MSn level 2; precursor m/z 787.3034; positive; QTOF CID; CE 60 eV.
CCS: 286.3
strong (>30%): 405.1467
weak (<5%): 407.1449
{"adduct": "[2M+Na]+", "formula": "C18H26N2O5S"}
